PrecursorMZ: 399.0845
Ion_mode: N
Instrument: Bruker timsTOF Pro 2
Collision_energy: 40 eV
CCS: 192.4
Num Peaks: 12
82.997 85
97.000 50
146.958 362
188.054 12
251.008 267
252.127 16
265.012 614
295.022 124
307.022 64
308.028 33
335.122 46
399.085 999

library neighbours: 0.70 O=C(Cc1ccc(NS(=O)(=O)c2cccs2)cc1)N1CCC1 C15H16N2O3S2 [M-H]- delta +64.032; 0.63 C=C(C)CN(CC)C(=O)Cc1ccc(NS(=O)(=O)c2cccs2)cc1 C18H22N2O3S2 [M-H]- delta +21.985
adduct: [M-H]-
candidate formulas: C20H20N2O3S2 (+0.6 ppm), C20H17F5OS (-0.6 ppm), C13H17N6O7P (+5.4 ppm); 216 CHNOPSFCl formulas within 10 ppm
formula: C20H20N2O3S2
fragments: 251.008 C11H9NO2S2-, 146.958 C4H3O2S2-, 82.997 C4H3S-
groups: amide, aniline nitrogen, sulfonamide, benzene ring, thiophene
smiles: O=C(Cc1ccc(NS(=O)(=O)c2cccs2)cc1)NCCc1ccccc1
